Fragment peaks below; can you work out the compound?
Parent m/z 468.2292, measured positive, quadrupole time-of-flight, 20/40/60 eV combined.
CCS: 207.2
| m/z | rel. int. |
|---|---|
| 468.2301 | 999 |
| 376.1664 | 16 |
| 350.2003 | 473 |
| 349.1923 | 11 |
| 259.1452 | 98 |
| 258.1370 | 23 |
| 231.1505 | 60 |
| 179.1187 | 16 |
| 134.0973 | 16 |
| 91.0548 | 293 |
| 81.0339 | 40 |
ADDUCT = [M+H]+
NEUTRAL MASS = 467.2209
PRECURSOR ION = C29H30N3O3+
FRAGMENTS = 350.2003 C22H26N2O2+, 259.1452 C15H19N2O2+, 91.0548 C7H7+
FORMULA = C29H29N3O3
RDBE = 17
SMILES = N#Cc1ccc(OCc2ccc(C(=O)N3CC4CCC3C3CN(Cc5ccccc5)CC43)o2)cc1
